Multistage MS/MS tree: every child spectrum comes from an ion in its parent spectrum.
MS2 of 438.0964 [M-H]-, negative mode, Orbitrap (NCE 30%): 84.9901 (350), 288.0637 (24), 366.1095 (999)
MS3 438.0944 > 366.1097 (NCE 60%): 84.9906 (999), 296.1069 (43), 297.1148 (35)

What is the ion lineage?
C24H15F3NO4- -(C2O3)-> C22H15F3NO-
FORMULA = C24H16F3NO4
SMILES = O=C(O)C(=O)c1cn(Cc2ccccc2)c2ccc(-c3ccc(OC(F)(F)F)cc3)cc12
NAME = Tiplaxtinin
